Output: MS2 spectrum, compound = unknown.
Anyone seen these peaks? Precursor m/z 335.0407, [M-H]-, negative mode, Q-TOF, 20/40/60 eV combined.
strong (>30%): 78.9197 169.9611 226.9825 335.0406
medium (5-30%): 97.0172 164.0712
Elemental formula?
C15H17BrN2O2
What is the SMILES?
O=C(CC1C=CCC1)NCC(=O)Nc1ccccc1Br
